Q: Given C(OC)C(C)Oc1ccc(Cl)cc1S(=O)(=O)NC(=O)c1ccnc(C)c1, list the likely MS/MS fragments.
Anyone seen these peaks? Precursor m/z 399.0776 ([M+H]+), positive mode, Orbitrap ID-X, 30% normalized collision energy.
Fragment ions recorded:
45.034[4] (C2H5O+); 73.065[34] (C4H9O+); 119.060[93] (C7H7N2+); 120.044[4] (C7H6NO+); 137.071[100] (C7H9N2O+); 138.055[5]; 199.017[6] (C7H7N2O3S+); 217.028[60]; 327.020[20] (C13H12ClN2O4S+); 399.076[2] (C17H20ClN2O5S+)
